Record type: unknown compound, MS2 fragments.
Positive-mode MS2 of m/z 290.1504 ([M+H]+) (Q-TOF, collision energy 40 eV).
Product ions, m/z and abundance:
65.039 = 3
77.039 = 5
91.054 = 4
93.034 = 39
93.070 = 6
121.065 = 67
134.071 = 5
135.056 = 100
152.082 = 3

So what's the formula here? C15H19N3O3
Which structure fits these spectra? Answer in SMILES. O=C(NC1C2CCC(C2)C1C(=O)O)c1cc2n(n1)CCC2
